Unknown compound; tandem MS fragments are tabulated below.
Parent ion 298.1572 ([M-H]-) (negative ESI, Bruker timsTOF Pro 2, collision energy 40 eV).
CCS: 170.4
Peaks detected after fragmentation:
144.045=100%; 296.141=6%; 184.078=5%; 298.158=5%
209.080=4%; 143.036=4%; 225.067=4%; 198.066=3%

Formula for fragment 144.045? C9H6NO-
Which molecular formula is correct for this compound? C17H21N3O2
Groups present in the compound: amide; phenol; tertiary amine; benzene ring; pyridine; piperazine
Propose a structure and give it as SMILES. CC1CN(C(=O)c2cccc3ccc(O)nc23)CC(C)N1C
Molecule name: 8-[(3R,5S)-3,4,5-trimethylpiperazine-1-carbonyl]quinolin-2-ol
